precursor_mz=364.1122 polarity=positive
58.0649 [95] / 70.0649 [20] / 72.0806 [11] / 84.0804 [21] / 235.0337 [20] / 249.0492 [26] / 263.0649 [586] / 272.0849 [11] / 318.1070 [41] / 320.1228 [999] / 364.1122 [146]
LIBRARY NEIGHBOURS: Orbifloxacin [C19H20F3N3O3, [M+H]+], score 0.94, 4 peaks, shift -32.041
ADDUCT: [M+H]+
NEUTRAL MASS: 363.1053
FORMULA: C17H18FN3O3S
FRAGMENTS: 320.1228 C16H19FN3OS+, 318.1070 C16H17FN3OS+, 263.0649 C13H12FN2OS+, 58.0649 C3H8N+
CLASS: Organoheterocyclic compounds > Quinolines and derivatives > Quinoline carboxylic acids
GROUPS: carboxylic acid, tertiary amine, aniline nitrogen, thioether, benzene ring, pyridine, piperazine
NAME: Rufloxacin
SMILES: CN1CCN(c2c(F)cc3c(=O)c(C(=O)O)cn4c3c2SCC4)CC1
INSTRUMENT: Orbitrap ID-X
COLLISION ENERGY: 30% (normalized)
